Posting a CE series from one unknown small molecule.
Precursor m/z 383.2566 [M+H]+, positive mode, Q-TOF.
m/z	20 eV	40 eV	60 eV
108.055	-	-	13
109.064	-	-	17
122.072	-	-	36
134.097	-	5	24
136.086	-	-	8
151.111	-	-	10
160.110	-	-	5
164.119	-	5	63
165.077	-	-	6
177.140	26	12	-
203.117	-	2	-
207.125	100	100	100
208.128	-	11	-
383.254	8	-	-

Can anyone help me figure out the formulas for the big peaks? 207.125 C10H15N4O+; 177.140 C11H17N2+; 164.119 C9H14N3+; 134.097 C9H12N+; 122.072 C6H8N3+; 108.055 C5H6N3+. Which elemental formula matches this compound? C21H30N6O. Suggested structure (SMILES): CN1CCN(C(=O)NCCc2nnc3n2CCCCC3)C(c2ccccc2)C1.
